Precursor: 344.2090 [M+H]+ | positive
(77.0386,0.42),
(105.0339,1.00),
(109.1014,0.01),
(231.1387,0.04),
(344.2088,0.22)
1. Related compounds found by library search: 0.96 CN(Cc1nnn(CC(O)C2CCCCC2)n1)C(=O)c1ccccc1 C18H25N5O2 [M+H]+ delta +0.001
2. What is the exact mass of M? 343.2008
3. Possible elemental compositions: C18H25N5O2 (+2.6 ppm), C17H29NO6 (+6.5 ppm), C15H31F2NO3S (+7.1 ppm); 28 CHNOPSFCl formulas within 10 ppm
4. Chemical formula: C18H25N5O2
5. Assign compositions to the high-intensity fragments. 105.0339 C7H5O+, 77.0386 C6H5+
6. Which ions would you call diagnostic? 105.0339 = benzoyl; 77.0386 = phenyl
7. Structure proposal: CN(Cc1nnn(CC(O)CC2CCCC2)n1)C(=O)c1ccccc1
8. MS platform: Bruker timsTOF Pro 2
9. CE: 20/40/60 eV combined
10. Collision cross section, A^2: 192.3
